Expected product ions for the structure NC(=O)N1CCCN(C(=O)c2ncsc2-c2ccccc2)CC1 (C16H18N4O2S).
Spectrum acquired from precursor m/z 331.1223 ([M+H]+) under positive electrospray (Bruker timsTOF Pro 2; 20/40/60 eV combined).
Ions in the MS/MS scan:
strong (>30%): 133.0115 188.0171 [C10H6NOS+] 288.1170 [C15H18N3OS+] 314.0962 [C16H16N3O2S+]
medium (5-30%): 89.0392 160.0224 [C9H6NS+] 231.0589 [C12H11N2OS+] 331.1227 [C16H19N4O2S+]
Ion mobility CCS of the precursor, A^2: 171.5
